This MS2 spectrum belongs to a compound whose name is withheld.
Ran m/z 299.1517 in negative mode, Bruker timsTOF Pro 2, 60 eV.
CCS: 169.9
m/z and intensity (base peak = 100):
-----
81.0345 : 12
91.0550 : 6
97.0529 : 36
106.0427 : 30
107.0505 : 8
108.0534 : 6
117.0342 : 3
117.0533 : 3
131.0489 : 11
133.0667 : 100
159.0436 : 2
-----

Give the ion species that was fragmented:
[M-H]-
Top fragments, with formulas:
133.0667 C9H9O-, 131.0489 C9H7O-, 117.0342 C8H5O-, 107.0505 C7H7O-, 106.0427 C5H4N3-, 97.0529 C3H5N4-, 91.0550 C7H7-, 81.0345 C5H5O-
State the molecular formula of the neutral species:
C16H20N4O2
Report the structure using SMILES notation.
CC(C)n1cnnc1CNC(=O)C1CCOc2ccccc21
